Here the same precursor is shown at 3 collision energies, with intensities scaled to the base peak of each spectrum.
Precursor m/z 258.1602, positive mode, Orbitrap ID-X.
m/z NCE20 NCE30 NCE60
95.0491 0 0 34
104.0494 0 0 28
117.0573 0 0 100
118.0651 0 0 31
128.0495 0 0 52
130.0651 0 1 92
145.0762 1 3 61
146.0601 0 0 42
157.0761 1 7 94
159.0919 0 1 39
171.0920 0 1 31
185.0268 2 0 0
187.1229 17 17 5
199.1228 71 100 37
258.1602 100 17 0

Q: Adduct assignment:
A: [M+H]+
Q: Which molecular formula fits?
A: C15H19N3O
Q: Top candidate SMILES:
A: c1cccc(-n2cc(CNC(C)=O)c(C(C)C)n2)c1
